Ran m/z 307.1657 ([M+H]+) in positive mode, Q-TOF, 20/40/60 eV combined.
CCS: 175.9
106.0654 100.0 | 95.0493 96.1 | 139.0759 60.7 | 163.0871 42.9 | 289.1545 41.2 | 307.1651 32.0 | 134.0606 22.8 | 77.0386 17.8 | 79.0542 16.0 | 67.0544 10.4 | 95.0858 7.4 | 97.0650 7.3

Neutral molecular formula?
C16H22N2O4
Characteristic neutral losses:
H2O (water) to 289.1545
Compound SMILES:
CCc1ccnc(C(=O)NCC(C(=O)O)C2CCOCC2)c1
Identify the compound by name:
3-[(4-ethylpyridin-2-yl)formamido]-2-(oxan-4-yl)propanoic acid
